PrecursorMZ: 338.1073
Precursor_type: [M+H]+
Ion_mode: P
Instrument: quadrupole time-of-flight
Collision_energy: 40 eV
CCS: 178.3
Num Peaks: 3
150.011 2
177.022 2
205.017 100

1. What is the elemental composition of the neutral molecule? C16H17ClFN3O2
2. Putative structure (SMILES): O=C(c1cnn(-c2ccc(Cl)cc2)c1)N1CCCC(F)(CO)C1
